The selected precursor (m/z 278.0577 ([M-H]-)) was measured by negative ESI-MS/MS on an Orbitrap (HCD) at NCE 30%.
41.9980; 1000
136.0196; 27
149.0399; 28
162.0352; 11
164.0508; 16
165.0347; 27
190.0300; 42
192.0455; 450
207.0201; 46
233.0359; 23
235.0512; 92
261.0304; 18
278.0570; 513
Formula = C12H10FN3O4
Precursor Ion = C12H9FN3O4-
Fragments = 235.0512 C11H8FN2O3-, 192.0455 C10H7FNO2-, 190.0300 C10H5FNO2-, 41.9980 CNO-
Diagnostic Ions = 41.9980 = cyanate
Class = Azolidines / Imidazolidines
Groups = amide, imide, urea, benzene ring, aryl fluoride
Smiles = NC(=O)C1CC2(NC(=O)NC2=O)c2cc(F)ccc2O1
Name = Fidarestat
